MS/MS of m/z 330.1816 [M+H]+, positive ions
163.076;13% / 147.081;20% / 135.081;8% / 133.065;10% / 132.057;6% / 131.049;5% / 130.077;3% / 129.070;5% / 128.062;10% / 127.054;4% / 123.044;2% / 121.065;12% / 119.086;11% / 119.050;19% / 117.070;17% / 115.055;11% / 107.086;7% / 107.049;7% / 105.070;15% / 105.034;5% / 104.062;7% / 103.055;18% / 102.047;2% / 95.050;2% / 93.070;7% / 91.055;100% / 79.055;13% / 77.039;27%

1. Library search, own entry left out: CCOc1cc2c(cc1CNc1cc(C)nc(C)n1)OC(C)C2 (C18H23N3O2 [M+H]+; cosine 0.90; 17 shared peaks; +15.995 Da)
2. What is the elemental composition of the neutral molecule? C18H23N3O3
3. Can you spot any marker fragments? 91.055 = benzyl/tropylium; 77.039 = phenyl
4. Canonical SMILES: CCOc1cc2c(cc1CNc1cc(COC)ncn1)OC(C)C2
5. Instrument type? Bruker timsTOF Pro 2
6. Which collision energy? 60 eV
7. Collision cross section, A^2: 187.6
